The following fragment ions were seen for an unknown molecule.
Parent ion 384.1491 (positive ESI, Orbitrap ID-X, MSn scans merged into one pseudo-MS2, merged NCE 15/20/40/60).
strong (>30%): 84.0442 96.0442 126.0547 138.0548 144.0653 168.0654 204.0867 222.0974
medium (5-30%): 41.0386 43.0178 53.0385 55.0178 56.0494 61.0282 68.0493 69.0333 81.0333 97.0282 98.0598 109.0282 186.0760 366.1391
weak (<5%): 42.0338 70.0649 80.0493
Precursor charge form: [M+H]+. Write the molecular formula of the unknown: C14H25NO11. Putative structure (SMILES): CC(=O)NC1C(O)OC(CO)C(OC2OC(CO)C(O)C(O)C2O)C1O. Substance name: N-acetyllactosamine.
